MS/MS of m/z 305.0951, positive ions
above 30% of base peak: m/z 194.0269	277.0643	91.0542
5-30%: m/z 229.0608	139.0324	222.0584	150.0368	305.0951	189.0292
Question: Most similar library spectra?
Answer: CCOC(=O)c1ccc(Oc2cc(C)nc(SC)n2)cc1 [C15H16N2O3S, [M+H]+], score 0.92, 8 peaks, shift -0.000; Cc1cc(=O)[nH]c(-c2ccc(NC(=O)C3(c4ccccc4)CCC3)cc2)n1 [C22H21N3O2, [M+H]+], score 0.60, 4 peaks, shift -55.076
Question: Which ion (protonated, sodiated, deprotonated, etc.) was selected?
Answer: [M+H]+
Question: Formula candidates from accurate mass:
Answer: C15H16N2O3S (-1.1 ppm), C10H19F2O6P (-3.0 ppm), C10H16F4N2O2S (+3.2 ppm), C11H19ClF2O5 (-3.6 ppm), C15H19ClF2S (+4.7 ppm); 32 CHNOPSFCl formulas within 5 ppm
Question: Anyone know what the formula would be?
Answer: C15H16N2O3S
Question: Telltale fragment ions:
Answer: 91.0542 = benzyl/tropylium
Question: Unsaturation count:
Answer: 9
Question: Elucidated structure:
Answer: Cc1ccnc(NC(=O)CS(=O)(=O)Cc2ccccc2)c1
Question: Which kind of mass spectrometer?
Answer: Orbitrap ID-X
Question: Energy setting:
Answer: 45% (normalized)
